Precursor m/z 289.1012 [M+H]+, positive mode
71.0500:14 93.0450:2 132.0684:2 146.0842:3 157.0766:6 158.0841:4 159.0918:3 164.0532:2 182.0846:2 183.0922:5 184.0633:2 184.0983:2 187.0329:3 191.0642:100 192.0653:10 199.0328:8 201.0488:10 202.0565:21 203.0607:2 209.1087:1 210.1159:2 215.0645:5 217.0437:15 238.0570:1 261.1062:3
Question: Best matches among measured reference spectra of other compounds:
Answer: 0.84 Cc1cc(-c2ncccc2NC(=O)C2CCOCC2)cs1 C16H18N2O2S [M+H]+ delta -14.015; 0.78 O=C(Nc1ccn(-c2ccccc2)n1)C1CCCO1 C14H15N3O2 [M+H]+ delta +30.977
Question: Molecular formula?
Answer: C15H16N2O2S
Question: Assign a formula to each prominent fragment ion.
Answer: 217.0437 C11H9N2OS+, 202.0565 C11H10N2S+, 191.0642 C10H11N2S+
Question: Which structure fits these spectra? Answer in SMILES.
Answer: C1CCOC1C(=O)Nc1cccnc1-c1csc(C)c1
Question: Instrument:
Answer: Bruker timsTOF Pro 2
Question: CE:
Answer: 40 eV
Question: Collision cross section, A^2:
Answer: 165.1
